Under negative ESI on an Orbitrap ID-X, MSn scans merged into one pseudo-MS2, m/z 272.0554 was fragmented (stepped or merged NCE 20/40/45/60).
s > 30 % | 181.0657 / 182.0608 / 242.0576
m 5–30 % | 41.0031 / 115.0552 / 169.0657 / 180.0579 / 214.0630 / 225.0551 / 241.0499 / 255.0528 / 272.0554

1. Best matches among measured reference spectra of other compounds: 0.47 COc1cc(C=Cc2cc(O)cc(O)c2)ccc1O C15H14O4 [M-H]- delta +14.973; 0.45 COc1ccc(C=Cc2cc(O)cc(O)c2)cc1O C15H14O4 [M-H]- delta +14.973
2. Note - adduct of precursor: [M-H]-
3. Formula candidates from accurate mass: C9H11F4NO4 (+0.9 ppm), C9H20ClNO2S2 (+1.0 ppm), C14H11NO5 (-3.8 ppm), C10H7F4N5 (-4.0 ppm), C6H13ClFN5O4 (-4.9 ppm); 14 CHNOPSFCl formulas within 5 ppm
4. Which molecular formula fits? C14H11NO5
5. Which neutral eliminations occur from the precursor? NO (nitric oxide) to 242.0576
6. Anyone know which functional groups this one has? ketone, phenol, nitro, benzene ring
7. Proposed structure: Cc1ccc(C(=O)c2cc(O)c(O)c([N+](=O)[O-])c2)cc1
8. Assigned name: Tolcapone
